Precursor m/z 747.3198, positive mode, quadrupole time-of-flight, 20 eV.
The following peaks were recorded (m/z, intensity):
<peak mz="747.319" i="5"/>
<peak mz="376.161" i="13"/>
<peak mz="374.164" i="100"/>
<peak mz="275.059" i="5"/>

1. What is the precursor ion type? [2M+H]+
2. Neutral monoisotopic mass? 373.1557
3. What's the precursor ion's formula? C40H49Cl2N6O4+
4. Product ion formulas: 374.164 C20H25ClN3O2+; 275.059 C14H12ClN2O2+
5. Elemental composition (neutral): C20H24ClN3O2
6. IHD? 10
7. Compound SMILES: CC1CCCCN1C(=O)c1ccc(NCc2ccn(C)c(=O)c2)cc1Cl
